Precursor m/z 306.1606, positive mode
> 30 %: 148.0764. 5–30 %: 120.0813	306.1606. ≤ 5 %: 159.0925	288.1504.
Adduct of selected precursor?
[M+H]+
Predicted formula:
C19H19N3O
Annotated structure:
Cc1ccc2cccc(NC(=O)CCCc3ccccn3)c2n1
Instrument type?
Bruker timsTOF Pro 2
Which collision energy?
20 eV
Collision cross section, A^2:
172.3
